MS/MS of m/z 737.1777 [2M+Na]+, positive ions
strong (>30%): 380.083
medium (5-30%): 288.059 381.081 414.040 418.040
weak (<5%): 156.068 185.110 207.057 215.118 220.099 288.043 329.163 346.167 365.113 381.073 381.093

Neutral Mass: 357.0947
Formula: C18H16FN3O2S
Smiles: CCCC(=O)Nc1nc2ccc(NC(=O)c3ccccc3F)cc2s1
Instrument: Bruker timsTOF Pro 2
Collision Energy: 60 eV
Ccs: 268.7
